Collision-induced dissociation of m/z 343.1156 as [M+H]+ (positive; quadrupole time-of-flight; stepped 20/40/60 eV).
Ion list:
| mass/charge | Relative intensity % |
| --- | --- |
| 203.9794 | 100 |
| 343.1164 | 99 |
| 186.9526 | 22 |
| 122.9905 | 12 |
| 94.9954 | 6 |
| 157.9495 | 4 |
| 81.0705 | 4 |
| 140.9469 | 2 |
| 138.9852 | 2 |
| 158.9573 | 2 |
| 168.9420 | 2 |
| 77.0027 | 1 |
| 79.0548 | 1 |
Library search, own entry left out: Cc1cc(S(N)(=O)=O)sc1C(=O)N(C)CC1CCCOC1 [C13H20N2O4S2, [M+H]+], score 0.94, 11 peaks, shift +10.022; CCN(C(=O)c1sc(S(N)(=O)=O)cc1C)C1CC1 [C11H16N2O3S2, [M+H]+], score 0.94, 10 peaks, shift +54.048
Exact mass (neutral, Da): 342.1072
Formula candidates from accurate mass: C17H17F3O4 (+1.3 ppm), C15H22N2O3S2 (+3.3 ppm), C12H20F2N2O5S (+6.5 ppm); 83 CHNOPSFCl formulas within 10 ppm
Which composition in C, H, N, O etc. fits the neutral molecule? C15H22N2O3S2
Major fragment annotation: 203.9794 C6H6NO3S2+, 186.9526 C6H3O3S2+, 157.9495 C5H2O2S2+, 122.9905 C6H3OS+, 94.9954 C5H3S+
Name: 5-(decahydroquinoline-1-carbonyl)-4-methylthiophene-2-sulfonamide
Canonical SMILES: Cc1cc(S(N)(=O)=O)sc1C(=O)N1CCCC2CCCCC21
